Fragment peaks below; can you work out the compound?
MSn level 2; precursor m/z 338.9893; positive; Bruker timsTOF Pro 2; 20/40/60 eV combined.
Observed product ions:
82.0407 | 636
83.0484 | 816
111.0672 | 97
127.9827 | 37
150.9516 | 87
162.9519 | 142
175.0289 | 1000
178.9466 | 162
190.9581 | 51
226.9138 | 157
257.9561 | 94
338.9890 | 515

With [M+H]+ as the ion type, we get M = 338.9893 - 1.0073 = 337.9820.
Mass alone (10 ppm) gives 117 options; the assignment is C10H9Cl2FN4O2S, error +3.8 ppm, RDBE 7.
Product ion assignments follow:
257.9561 C7H7Cl2FNO2S+, loss of C3H3N3
226.9138 C6H2Cl2FO2S+, loss of C4H8N4
175.0289 C4H7N4O2S+, loss of C6H3Cl2F
162.9519 C6H2Cl2F+, loss of C4H8N4O2S
127.9827 C6H2ClF+, loss of C4H8ClN4O2S
Observed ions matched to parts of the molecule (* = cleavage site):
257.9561 *N(C)S(=O)(=O)c1c(Cl)cc(F)cc1Cl
226.9138 *S(=O)(=O)c1c(Cl)cc(F)cc1Cl
175.0289 *S(=O)(=O)N(C)Cc1nnc[nH]1
162.9519 *c1c(Cl)cc(F)cc1Cl
Result: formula C10H9Cl2FN4O2S, SMILES CN(Cc1nnc[nH]1)S(=O)(=O)c1c(Cl)cc(F)cc1Cl
